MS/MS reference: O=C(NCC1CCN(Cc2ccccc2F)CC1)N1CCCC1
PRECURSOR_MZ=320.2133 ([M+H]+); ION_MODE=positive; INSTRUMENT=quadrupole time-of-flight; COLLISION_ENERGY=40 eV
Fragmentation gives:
ProductMz	RA	assignment
109.0454	100	C7H6F+
249.1404	35	C14H18FN2O+
98.0607	10	C5H8NO+
206.1344	6	C13H17FN+
139.0871	5	C7H11N2O+
96.0814	2	C6H10N+
